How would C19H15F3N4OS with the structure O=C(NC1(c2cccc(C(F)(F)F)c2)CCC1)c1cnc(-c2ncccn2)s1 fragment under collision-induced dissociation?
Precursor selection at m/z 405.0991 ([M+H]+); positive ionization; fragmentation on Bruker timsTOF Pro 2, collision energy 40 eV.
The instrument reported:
mz:120.057 rel:31
mz:162.013 rel:20
mz:164.029 rel:812
mz:166.024 rel:46
mz:190.008 rel:68
mz:194.042 rel:20
mz:206.039 rel:44
mz:207.034 rel:999
mz:209.031 rel:67
mz:272.035 rel:29
mz:349.074 rel:46
mz:357.061 rel:35
mz:377.068 rel:194
mz:405.099 rel:43
CCS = 196.4
